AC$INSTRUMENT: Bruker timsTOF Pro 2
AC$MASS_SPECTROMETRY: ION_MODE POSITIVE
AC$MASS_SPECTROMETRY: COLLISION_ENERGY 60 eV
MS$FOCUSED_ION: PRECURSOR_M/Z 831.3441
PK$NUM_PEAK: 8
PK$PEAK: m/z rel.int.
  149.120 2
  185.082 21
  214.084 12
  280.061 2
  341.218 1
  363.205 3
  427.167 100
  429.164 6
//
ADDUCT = [2M+Na]+
FORMULA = C21H28N2O4S
FRAGMENTS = 214.084 C11H13NNaO2+
SMILES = CCc1cccc(CC)c1NS(=O)(=O)c1cc(CCNC(C)=O)ccc1OC
